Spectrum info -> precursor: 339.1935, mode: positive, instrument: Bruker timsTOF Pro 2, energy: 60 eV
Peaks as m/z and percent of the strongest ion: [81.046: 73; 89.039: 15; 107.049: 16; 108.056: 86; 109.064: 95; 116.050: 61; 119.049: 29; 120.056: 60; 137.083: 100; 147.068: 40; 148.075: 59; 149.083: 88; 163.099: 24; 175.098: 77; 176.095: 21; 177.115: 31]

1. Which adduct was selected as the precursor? [M+H]+
2. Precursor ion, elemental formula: C18H23N6O+
3. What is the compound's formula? C18H22N6O
4. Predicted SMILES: CNc1nccc(N2CC(NCc3ccc(C#N)cc3)C(OC)C2)n1
